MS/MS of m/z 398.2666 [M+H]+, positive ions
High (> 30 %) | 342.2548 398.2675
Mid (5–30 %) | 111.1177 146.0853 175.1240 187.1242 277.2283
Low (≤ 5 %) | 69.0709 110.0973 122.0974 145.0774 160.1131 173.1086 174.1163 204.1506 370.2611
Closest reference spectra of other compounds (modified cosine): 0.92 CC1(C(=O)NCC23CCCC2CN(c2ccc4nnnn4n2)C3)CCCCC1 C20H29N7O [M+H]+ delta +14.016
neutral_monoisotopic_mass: 397.2590
What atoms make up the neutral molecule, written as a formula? C21H31N7O
Annotated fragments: 277.2283 C17H29N2O+, 187.1242 C12H15N2+, 111.1177 C8H15+
Functional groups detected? amide, pyrrolidine
What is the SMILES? CC1(C(=O)NCC23CCCC2CN(c2ccc4nnnn4n2)C3)CCCCCC1
Which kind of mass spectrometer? Bruker timsTOF Pro 2
CE: 20/40/60 eV combined
Collision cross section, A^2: 199.4
